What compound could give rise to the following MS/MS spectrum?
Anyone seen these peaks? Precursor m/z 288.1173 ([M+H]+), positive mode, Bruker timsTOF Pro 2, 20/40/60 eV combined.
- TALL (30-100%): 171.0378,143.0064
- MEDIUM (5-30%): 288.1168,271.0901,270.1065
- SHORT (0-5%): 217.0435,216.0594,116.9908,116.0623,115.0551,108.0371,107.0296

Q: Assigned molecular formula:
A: C14H19ClFNO2
Q: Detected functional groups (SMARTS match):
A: amide; alcohol; benzene ring; aryl fluoride; aryl chloride
Q: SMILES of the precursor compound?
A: C(CO)C(C)NC(=O)C(C)(C)c1ccc(Cl)cc1F
